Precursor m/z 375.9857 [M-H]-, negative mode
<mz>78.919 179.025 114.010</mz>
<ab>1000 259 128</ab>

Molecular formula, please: C13H16BrNO5S
Are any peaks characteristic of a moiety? 78.919 = bromide
Assigned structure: COc1ccc(S(=O)(=O)N2CCCCC2C(=O)O)c(Br)c1
Q: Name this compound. 1-(2-bromo-4-methoxybenzenesulfonyl)piperidine-2-carboxylic acid
MS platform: Bruker timsTOF Pro 2
Energy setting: 40 eV
Collision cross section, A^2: 175.0
